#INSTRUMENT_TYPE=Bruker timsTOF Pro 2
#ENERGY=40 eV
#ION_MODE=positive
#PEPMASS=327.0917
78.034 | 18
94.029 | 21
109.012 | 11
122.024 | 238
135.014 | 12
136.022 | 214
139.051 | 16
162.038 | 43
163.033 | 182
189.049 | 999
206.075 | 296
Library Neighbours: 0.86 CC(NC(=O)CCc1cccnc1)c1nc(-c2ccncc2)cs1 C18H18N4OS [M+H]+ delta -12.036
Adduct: [M+H]+
Neutral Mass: 326.0837
Candidate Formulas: C7H14F4N4O6 (-1.6 ppm), C16H14N4O2S (+2.1 ppm), C12H22O6S2 (-4.2 ppm), C11H15ClN8S (+4.7 ppm); 83 CHNOPSFCl formulas within 10 ppm
Formula: C16H14N4O2S
Smiles: s1cc(-c2cccnc2)nc1C(C)NC(=O)c1ccncc1O
